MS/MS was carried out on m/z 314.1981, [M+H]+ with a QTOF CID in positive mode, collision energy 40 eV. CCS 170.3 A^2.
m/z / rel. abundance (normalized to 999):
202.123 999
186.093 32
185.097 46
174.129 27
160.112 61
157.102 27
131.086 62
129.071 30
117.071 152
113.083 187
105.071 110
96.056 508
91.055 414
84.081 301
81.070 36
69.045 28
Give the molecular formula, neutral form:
C17H23N5O
Annotation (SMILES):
Cn1cnc(CNC(=O)N2CCCC2(C)Cc2ccccc2)n1
